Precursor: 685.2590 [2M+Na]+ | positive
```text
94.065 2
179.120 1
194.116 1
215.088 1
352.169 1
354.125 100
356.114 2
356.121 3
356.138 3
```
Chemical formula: C17H21N3O2S
Precursor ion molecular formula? C34H42N6NaO4S2+
Structure, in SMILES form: O=C(C1CCOC1)N1CCN(Cc2nc3ccccc3s2)CC1
Which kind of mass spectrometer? Bruker timsTOF Pro 2
Which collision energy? 60 eV
CCS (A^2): 254.6
